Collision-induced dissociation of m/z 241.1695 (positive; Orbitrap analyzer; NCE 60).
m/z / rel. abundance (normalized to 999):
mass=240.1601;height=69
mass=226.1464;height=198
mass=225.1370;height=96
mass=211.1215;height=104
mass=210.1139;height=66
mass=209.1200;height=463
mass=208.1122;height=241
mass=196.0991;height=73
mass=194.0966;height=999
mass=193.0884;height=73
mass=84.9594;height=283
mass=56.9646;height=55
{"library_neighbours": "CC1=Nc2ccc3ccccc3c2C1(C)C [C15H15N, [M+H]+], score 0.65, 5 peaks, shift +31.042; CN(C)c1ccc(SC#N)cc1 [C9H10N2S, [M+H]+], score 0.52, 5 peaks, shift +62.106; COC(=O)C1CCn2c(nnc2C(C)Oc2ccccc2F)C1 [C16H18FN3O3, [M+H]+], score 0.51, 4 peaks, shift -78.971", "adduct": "[M+H]+", "candidate_formulas": "C6H18F2N8 (-0.1 ppm), C16H20N2 (-1.8 ppm)", "formula": "C16H20N2", "fragments": "226.1464 C15H18N2+, 210.1139 C14H14N2+, 209.1200 C15H15N+, 208.1122 C15H14N+, 194.0966 C14H12N+, 193.0884 C14H11N+", "class": "Biphenyls and derivatives", "smiles": "Cc1cc(-c2cc(C)c(N)c(C)c2)cc(C)c1N", "name": "3,3',5,5'-Tetramethylbenzidine"}
